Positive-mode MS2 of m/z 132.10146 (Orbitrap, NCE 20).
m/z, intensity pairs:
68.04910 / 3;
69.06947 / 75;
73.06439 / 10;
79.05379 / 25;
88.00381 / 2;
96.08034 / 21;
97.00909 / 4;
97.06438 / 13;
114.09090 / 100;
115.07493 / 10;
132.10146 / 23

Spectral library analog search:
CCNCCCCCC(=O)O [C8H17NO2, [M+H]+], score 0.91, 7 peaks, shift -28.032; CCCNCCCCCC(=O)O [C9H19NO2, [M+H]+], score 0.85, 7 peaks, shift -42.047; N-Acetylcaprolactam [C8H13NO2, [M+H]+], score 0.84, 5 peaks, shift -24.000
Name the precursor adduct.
[M+H]+
Formulas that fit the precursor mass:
C6H13NO2 (-3.4 ppm)
What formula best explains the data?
C6H13NO2
State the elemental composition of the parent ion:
C6H14NO2+
So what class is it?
Fatty Acyls / Fatty acids and conjugates
In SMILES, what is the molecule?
NCCCCCC(=O)O
Name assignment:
6-aminohexanoic acid
Which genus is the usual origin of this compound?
Arabidopsis
